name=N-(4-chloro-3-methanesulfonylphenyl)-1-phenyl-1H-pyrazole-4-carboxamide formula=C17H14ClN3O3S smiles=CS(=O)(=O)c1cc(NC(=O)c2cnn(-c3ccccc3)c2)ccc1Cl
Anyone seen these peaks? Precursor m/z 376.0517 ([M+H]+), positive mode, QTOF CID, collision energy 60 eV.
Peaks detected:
m/z,intensité,attribution
77.0386,318,C6H5+
89.0385,107,
91.0542,42,
102.0339,42,
104.0495,159,
115.0544,82,
116.0500,465,
118.0654,72,
128.0496,96,C9H6N+
129.0461,113,
142.0530,67,
143.0612,136,C9H7N2+
144.0449,270,
145.0423,107,
145.0769,62,C9H9N2+
171.0559,999,C10H7N2O+
